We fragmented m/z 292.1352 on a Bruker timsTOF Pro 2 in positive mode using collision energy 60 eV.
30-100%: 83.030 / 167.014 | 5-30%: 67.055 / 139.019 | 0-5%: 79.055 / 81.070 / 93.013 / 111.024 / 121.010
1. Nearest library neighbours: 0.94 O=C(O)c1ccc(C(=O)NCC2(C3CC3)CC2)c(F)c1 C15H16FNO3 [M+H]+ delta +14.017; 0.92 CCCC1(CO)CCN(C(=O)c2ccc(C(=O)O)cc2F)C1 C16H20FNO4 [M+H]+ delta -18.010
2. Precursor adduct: [M+H]+
3. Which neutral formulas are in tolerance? C16H18FNO3 (+2.9 ppm), C10H19FN5O2P (+6.5 ppm), C11H21N3O4S (+9.1 ppm); 23 CHNOPSFCl formulas within 10 ppm
4. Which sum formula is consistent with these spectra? C16H18FNO3
5. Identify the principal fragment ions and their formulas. 167.014 C8H4FO3+; 139.019 C7H4FO2+; 121.010 C7H2FO+; 111.024 C6H4FO+; 93.013 C6H2F+; 79.055 C6H7+; 67.055 C5H7+
6. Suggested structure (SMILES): O=C(O)c1ccc(C(=O)NCCCC2C=CCC2)c(F)c1
7. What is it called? 4-{[3-(cyclopent-2-en-1-yl)propyl]carbamoyl}-3-fluorobenzoic acid
